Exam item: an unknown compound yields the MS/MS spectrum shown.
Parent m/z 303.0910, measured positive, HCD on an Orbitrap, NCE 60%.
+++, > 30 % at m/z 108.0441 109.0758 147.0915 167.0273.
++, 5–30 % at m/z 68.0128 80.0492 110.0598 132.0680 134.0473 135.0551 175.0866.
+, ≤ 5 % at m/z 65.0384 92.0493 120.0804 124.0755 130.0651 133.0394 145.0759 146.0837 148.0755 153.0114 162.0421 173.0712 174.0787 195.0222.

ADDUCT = [M+H]+
PRECURSOR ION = C14H15N4O2S+
FRAGMENTS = 167.0273 C7H7N2OS+; 147.0915 C9H11N2+; 109.0758 C6H9N2+
FORMULA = C14H14N4O2S
GROUPS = amide, thioether, pyridine, pyrimidine
SMILES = Cc1ccnc(NC(=O)CC2CSc3nccc(=O)n32)c1
